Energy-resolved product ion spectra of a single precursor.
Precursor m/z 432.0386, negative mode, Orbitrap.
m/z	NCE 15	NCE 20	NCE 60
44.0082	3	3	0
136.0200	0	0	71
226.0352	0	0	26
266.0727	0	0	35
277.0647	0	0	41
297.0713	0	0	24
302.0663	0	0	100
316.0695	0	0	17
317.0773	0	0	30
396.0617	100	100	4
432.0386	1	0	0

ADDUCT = [M+Cl]-
FRAGMENTS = 396.0617 C17H13F3N3O3S-
FORMULA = C17H14F3N3O3S
CLASS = Organoheterocyclic compounds > Azoles > Pyrazoles
SMILES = COc1ccc(-c2cc(C(F)F)nn2-c2ccc(S(N)(=O)=O)cc2)cc1F
NAME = Deracoxib
